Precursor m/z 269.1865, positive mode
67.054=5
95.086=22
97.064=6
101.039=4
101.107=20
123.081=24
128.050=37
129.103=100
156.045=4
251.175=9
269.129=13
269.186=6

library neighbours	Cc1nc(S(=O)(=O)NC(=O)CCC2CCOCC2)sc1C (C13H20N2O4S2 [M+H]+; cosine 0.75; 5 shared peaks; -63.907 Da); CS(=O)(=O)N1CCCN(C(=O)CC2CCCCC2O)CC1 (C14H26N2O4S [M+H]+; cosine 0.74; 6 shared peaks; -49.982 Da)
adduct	[M+H]+
neutral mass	268.1787
candidate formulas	C14H24N2O3 (+2.0 ppm), C12H21FN6 (-7.3 ppm), C14H24F4 (-8.2 ppm), C14H27ClF2 (+8.5 ppm); 10 CHNOPSFCl formulas within 10 ppm
formula	C14H24N2O3
fragments	251.175 C14H23N2O2+; 129.103 C6H13N2O+; 123.081 C8H11O+; 101.107 C5H13N2+; 95.086 C7H11+
neutral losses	H2O (water) to 251.175
groups	amide, lactam, alcohol
smiles	C1(=O)CN(C(=O)C(O)C2CCCCC2)CCCN1C
instrument	Bruker timsTOF Pro 2
collision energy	stepped 20/40/60 eV
ccs	160.6
